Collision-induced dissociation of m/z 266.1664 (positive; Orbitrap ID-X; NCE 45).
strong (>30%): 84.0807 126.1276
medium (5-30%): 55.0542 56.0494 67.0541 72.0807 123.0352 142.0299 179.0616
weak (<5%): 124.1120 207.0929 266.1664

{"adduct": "[M+H]+", "diagnostic_ions": "84.0807 = tetrahydropyridinium (piperidine type)", "formula": "C14H20FN3O", "smiles": "CC(C)N1CCC(NC(=O)c2ccc(F)cn2)CC1"}
